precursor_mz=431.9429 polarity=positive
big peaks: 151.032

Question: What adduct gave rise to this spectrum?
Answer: [M+H]+
Question: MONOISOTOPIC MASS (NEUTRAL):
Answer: 430.9356
Question: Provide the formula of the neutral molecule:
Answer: C14H11ClIN3OS
Question: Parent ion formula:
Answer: C14H12ClIN3OS+
Question: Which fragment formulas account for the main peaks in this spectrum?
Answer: 151.032 C7H7N2S+
Question: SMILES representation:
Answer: Cc1ccnc(NC(=S)NC(=O)c2cc(I)ccc2Cl)c1
Question: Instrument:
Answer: Orbitrap ID-X
Question: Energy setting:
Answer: NCE 30%
